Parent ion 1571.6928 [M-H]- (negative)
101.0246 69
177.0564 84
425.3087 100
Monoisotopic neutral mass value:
1572.6984
Elemental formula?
C75H112O35
Class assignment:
Prenol lipids
Natural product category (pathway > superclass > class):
Terpenoids > Triterpenoids
Contained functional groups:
carboxylic acid, ester, alcohol, methoxy, glycoside, benzene ring
Translate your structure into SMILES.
COc1ccc(C=CC(=O)OC2C(C)OC(OC(=O)C34CCC(C)(C)CC3C3=CCC5C6(C)CC(O)C(OC7OC(CO)C(O)C(O)C7O)C(C)(C(=O)O)C6CCC5(C)C3(CO)CC4)C(OC3OC(C)C(OC4OCC(OC5OC(CO)C(O)C(O)C5O)C(O)C4O)C(O)C3O)C2OC2OC(C)C(O)C(O)C2O)cc1
Best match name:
Senegin III
Instrument:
Orbitrap ID-X
Which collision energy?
45% (normalized)
